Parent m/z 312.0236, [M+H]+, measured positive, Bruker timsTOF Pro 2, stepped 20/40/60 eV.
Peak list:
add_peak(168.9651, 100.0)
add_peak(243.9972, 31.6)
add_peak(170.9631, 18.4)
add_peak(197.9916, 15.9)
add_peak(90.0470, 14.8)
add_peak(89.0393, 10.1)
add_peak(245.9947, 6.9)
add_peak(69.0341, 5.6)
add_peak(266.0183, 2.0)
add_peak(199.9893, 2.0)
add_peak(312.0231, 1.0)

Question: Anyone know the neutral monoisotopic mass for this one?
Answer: 311.0157
Question: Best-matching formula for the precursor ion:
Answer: C13H15BrNO3+
Question: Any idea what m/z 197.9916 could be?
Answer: C8H9BrN+
Question: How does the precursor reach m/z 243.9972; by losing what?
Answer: C4H4O
Question: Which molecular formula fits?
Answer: C13H14BrNO3
Question: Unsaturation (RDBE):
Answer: 7
Question: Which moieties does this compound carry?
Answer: carboxylic acid, amide, benzene ring, aryl bromide
Question: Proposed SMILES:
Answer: O=C(O)CN(Cc1cccc(Br)c1)C(=O)C1CC1
